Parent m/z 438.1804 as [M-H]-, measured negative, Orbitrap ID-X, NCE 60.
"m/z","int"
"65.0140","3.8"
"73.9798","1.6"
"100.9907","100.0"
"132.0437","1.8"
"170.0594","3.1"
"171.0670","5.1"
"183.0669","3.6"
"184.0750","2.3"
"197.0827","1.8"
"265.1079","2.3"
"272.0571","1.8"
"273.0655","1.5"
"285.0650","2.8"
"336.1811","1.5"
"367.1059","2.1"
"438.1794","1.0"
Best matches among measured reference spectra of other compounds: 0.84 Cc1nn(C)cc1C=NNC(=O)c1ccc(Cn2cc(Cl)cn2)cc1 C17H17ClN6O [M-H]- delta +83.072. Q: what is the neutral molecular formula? C22H26ClN7O. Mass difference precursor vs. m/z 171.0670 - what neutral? C13H18ClN3O. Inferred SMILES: O=C(C1CCCN(c2ccc3[nH]c(C4(n5cc(Cl)cn5)CC4)nc3n2)C1)N1CCCC1.
